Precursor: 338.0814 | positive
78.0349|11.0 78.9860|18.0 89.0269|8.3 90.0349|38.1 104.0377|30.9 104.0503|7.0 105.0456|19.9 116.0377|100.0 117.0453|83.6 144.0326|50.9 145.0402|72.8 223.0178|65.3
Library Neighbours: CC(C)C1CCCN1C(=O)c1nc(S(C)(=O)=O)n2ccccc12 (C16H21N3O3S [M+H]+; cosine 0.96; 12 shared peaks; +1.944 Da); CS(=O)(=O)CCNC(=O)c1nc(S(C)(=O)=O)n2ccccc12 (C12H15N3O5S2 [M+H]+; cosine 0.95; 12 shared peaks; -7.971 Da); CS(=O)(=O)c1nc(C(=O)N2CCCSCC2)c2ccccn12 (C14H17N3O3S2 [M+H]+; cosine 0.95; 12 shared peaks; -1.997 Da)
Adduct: [M+H]+
Neutral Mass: 337.0732
Formula: C14H15N3O5S
Precursor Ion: C14H16N3O5S+
Groups: carboxylic acid; amide; sulfone; pyridine; pyrrolidine; imidazole
Smiles: CS(=O)(=O)c1nc(C(=O)N2CCCC2C(=O)O)c2ccccn12
Instrument: Bruker timsTOF Pro 2
Collision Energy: 60 eV
Ccs: 175.4
